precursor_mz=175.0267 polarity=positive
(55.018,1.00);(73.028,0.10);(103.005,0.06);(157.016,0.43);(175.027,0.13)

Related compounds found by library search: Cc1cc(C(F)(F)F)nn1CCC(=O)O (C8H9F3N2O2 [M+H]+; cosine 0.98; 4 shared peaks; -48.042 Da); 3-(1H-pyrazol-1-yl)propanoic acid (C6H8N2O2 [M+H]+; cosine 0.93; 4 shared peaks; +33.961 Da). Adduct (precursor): [M+H]+. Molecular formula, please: C6H7ClN2O2. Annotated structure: O=C(O)CCn1cc(Cl)cn1. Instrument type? Orbitrap ID-X. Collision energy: NCE 20/30/60 merged.
